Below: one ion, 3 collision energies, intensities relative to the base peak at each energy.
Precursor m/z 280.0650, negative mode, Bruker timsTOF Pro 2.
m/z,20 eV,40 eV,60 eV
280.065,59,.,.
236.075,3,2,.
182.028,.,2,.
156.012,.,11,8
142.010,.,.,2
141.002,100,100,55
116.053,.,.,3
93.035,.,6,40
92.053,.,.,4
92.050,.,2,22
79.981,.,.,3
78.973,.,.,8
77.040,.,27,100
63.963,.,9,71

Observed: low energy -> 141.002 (C6H5O2S-) base peak; high energy -> 77.040 (C6H5-) base peak.
1. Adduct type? [M-H]-
2. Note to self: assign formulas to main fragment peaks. 156.012 C6H6NO2S-; 141.002 C6H5O2S-; 93.035 C6H5O-; 92.050 C6H6N-; 77.040 C6H5-; 63.963 O2S-
3. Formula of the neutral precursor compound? C13H15NO4S
4. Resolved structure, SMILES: O=C(O)C1C2CCC(C2)N1S(=O)(=O)c1ccccc1
